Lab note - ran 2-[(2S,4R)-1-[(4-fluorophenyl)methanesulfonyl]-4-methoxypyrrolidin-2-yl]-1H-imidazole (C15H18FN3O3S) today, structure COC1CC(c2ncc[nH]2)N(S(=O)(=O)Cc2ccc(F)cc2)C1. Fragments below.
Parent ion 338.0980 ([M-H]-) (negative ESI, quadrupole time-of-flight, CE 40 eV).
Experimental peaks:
63.962	39
78.974	11
95.030	3
105.046	100
106.053	33
107.063	26
117.047	6
121.041	4
132.056	28
133.064	48
134.072	35
166.099	44
173.008	18
188.020	4
CCS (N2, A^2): 170.4
